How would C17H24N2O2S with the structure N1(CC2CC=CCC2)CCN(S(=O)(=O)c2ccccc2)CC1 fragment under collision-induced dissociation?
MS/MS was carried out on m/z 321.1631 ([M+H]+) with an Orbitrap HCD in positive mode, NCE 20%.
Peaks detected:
strong (>30%): 321.1630 [C17H25N2O2S+]
medium (5-30%): 99.0911 [C5H11N2+]
